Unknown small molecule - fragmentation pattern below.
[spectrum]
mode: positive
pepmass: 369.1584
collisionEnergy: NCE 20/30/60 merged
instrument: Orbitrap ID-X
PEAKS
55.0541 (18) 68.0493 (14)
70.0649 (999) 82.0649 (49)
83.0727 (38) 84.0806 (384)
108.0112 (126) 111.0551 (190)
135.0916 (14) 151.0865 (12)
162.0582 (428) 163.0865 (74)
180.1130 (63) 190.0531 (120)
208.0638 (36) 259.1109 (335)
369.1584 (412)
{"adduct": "[M+H]+", "neutral_mass": "368.1518", "precursor_ion": "C16H25N4O4S+", "fragments": "162.0582 C6H12NO2S+, 84.0806 C5H10N+, 70.0649 C4H8N+", "diagnostic_ions": "84.0806 = tetrahydropyridinium (piperidine type); 70.0649 = pyrrolinium (proline/pyrrolidine immonium)", "formula": "C16H24N4O4S", "rdbe": "7", "groups": "amide, sulfonamide, piperidine, pyrrolidine", "smiles": "Cc1ccc(OC2CCN(C(=O)C3CCN(S(C)(=O)=O)CC3)C2)nn1"}
